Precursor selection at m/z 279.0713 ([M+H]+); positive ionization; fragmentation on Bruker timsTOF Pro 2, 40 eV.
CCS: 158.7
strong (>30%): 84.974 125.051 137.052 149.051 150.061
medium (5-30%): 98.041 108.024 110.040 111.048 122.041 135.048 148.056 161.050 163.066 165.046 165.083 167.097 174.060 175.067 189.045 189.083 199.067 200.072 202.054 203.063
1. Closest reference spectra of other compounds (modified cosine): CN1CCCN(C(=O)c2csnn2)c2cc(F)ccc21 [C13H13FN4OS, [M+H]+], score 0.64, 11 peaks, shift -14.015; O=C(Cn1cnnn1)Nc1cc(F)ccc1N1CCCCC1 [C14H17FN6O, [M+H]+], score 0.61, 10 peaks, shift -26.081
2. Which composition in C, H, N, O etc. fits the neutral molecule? C12H11FN4OS
3. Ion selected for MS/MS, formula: C12H12FN4OS+
4. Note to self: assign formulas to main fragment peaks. 175.067 C10H8FN2+, 174.060 C10H7FN2+, 161.050 C9H6FN2+, 149.051 C8H6FN2+, 137.052 C7H6FN2+, 135.048 C8H6FN+, 125.051 C6H6FN2+, 122.041 C7H5FN+
5. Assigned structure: O=C(Nc1ccc(F)cc1NC1CC1)c1csnn1
6. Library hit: N-[2-(cyclopropylamino)-4-fluorophenyl]-1,2,3-thiadiazole-4-carboxamide
